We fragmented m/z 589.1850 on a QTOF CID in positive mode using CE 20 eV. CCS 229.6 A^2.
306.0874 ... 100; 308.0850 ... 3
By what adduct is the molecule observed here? [2M+Na]+. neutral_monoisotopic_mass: 283.0975. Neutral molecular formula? C14H18ClNO3.
